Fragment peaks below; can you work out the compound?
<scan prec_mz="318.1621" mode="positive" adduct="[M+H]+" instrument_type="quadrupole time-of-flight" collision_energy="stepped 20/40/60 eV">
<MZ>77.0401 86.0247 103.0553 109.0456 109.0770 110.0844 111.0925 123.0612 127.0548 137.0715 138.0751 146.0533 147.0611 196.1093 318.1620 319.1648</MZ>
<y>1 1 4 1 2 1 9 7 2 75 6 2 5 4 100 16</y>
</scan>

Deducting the [M+H]+ adduct from the precursor gives 318.1621 - 1.0073 = 317.1548 Da.
Mass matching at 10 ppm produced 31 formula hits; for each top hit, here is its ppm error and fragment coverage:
C14H21F2N3O3 -0.9 ppm, 79%
C17H20FN3O2 +2.7 ppm, 84%
C10H17F2N9O +7.6 ppm, 82%
C14H24FN3O2S -7.9 ppm, 82%
Explained-intensity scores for C17H20FN3O2 and C10H17F2N9O are indistinguishable; the molecular formula is C17H20FN3O2 (+2.7 ppm, RDBE 9).
Key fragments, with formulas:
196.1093 C9H14N3O2+, loss of C8H7F
147.0611 C10H8F+, loss of C7H13N3O2
137.0715 C7H9N2O+, loss of C10H12FNO
123.0612 C8H8F+, loss of C9H13N3O2
111.0925 C6H11N2+, loss of C11H10FNO2
Structural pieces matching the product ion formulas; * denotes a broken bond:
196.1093 *C(O)CN(*)C(=O)c1c(C)nn(C)c1C
137.0715 *C(=O)c1c(C)nn(C)c1C
123.0612 *CC(*)c1ccc(F)cc1
111.0925 *c1c(C)nn(C)c1C
The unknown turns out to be 5-(4-fluorophenyl)-1-(1,3,5-trimethyl-1H-pyrazole-4-carbonyl)pyrrolidin-3-ol; its formula is C17H20FN3O2 and its SMILES is C1(O)CC(c2ccc(F)cc2)N(C(=O)c2c(C)nn(C)c2C)C1.
Note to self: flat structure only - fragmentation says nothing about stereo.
